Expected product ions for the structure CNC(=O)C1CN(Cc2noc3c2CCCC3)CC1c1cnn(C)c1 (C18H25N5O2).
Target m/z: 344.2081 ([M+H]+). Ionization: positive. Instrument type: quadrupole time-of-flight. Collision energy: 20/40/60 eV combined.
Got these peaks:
m/z	相対強度 %	帰属
95.061	25	C5H7N2+
133.077	16	C8H9N2+
135.092	22	C8H11N2+
136.090	8
149.072	7	C8H9N2O+
161.072	10	C9H9N2O+
162.103	12	C9H12N3+
178.098	6	C9H12N3O+
190.098	11	C10H12N3O+
192.114	7	C10H14N3O+
221.141	71	C11H17N4O+
344.209	100	C18H26N5O2+
Collision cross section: 188.4
